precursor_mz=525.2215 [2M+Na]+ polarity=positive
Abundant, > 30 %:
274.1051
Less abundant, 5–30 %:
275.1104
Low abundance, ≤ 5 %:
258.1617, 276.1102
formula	C13H17NO4
precursor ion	C26H34N2NaO8+
instrument	Bruker timsTOF Pro 2
collision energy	60 eV
ccs	227.8
